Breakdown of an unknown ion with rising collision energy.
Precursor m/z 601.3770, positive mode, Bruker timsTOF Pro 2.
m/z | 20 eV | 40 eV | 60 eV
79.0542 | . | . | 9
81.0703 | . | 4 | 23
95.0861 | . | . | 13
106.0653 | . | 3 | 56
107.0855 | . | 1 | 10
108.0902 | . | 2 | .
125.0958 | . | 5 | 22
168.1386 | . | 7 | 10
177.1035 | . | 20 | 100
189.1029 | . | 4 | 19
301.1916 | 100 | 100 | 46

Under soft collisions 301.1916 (C18H25N2O2+) leads; under hard collisions 177.1035 (C10H13N2O+) leads.
What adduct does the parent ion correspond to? [2M+H]+
For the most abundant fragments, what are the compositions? 301.1916 C18H25N2O2+, 189.1029 C11H13N2O+, 177.1035 C10H13N2O+, 125.0958 C8H13O+, 107.0855 C8H11+, 106.0653 C7H8N+, 95.0861 C7H11+, 81.0703 C6H9+
What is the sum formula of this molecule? C18H24N2O2
SMILES: c1ccc(N2CCC(NC3CCCC4OCCC34)C2=O)cc1
